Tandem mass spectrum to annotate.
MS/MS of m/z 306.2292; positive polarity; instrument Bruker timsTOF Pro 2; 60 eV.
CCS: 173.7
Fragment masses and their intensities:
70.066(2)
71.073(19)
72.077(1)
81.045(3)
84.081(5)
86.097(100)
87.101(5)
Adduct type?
[M+H]+
Elemental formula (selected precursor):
C16H28N5O+
Product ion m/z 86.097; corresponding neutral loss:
C11H16N4O
Which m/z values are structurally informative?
70.066 = pyrrolinium (proline/pyrrolidine immonium)
Elemental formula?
C16H27N5O
What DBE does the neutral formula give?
6
What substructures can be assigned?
amide, tertiary amine, pyrrolidine, pyrimidine
Structure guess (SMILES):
CCC(C(=O)N1CCC(N(C)Cc2ncccn2)C1)N(C)C
